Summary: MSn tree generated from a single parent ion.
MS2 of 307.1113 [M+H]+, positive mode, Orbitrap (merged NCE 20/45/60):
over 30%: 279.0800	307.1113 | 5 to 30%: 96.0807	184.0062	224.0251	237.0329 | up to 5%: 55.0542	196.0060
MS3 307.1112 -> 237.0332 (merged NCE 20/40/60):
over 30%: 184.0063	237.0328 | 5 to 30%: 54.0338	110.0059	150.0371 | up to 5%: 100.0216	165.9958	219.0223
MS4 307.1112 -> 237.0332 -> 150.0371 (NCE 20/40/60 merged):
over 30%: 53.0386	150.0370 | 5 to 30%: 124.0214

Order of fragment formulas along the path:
C15H19N2O3S+ -(C5H10)-> C10H9N2O3S+
- Give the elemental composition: C15H18N2O3S
- Suggested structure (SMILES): C1CCCc2nc3sc(C(=O)OCC)c(C)c3c(=O)n2C1
